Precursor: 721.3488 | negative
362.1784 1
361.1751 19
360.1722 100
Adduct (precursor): [2M-H]-. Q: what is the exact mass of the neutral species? 361.1790. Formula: C22H23N3O2. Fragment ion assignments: 360.1722 C22H22N3O2-. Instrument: Bruker timsTOF Pro 2. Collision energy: 40 eV. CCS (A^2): 275.5.
